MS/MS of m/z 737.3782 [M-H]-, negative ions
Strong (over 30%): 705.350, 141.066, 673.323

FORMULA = C40H50N8O6
PRECURSOR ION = C40H49N8O6-
FRAGMENTS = 705.350 C39H45N8O5-, 673.323 C38H41N8O4-
CLASS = Carboxylic acids and derivatives / Amino acids, peptides, and analogues
SMILES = COC(=O)NC(C(=O)N1CCCC1c1ncc(-c2ccc(-c3ccc(-c4cnc(C5CCCN5C(=O)C(NC(=O)OC)C(C)C)[nH]4)cc3)cc2)[nH]1)C(C)C
NAME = Daclatasvir
INSTRUMENT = Orbitrap ID-X
COLLISION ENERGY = NCE 20%
